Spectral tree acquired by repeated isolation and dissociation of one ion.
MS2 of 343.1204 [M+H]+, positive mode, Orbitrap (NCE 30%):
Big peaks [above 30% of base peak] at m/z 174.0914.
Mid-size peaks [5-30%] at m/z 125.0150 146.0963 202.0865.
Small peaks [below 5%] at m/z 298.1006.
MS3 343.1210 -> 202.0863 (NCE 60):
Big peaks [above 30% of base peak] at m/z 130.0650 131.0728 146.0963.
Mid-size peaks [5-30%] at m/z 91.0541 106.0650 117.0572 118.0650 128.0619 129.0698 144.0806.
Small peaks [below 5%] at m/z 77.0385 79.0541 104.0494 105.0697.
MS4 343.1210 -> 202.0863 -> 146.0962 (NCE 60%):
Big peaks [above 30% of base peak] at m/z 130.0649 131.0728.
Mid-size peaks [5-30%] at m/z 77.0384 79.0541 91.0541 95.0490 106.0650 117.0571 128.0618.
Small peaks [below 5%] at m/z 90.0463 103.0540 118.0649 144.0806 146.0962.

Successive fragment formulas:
C19H20ClN2O2+ -(C7H8ClN)-> C12H12NO2+ -(C2O2)-> C10H12N+
Q: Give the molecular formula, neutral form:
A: C19H19ClN2O2
Q: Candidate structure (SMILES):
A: CC1(C)C(=O)N(CC(=O)NCc2ccccc2Cl)c2ccccc21
Q: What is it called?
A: N-[(2-CHLOROPHENYL)METHYL]-2-(3,3-DIMETHYL-2-OXO-2,3-DIHYDRO-1H-INDOL-1-YL)ACETAMIDE
